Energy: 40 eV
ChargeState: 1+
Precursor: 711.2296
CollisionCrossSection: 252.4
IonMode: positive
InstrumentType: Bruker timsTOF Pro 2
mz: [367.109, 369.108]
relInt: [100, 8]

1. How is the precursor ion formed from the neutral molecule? [2M+Na]+
2. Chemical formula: C18H20N2O3S
3. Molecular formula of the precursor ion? C36H40N4NaO6S2+
4. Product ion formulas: 367.109 C18H20N2NaO3S+
